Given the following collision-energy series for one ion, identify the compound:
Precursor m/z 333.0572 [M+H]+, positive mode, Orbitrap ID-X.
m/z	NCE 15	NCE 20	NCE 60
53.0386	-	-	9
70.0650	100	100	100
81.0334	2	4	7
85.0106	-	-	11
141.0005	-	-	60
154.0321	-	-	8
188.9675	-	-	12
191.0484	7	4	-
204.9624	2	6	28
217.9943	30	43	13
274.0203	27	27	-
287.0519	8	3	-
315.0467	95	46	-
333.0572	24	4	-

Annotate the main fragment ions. 315.0467 C12H15N2O4S2+, 274.0203 C10H12NO4S2+, 217.9943 C7H8NO3S2+, 204.9624 C6H5O4S2+, 188.9675 C6H5O3S2+, 141.0005 C6H5O2S+, 85.0106 C4H5S+, 70.0650 C4H8N+. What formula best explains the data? C12H16N2O5S2. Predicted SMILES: O=S(=O)(c1c(C)csc1C(=O)O)N1CCCC1C(=O)NC.
